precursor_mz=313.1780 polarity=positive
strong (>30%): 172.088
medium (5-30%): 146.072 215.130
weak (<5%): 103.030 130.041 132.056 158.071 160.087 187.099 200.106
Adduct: [M+H]+
Neutral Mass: 312.1699
Candidate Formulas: C8H22ClFN10 (+1.8 ppm), C16H20N6O (+2.8 ppm), C14H30FO2PS (+6.1 ppm); 31 CHNOPSFCl formulas within 10 ppm
Formula: C16H20N6O
Fragments: 215.130 C12H15N4+, 172.088 C10H10N3+, 160.087 C9H10N3+, 146.072 C8H8N3+
Smiles: CCc1nnc(CN2CCCN(c3ncccc3C#N)CC2)o1
Instrument: Bruker timsTOF Pro 2
Collision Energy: 40 eV
Ccs: 173.2
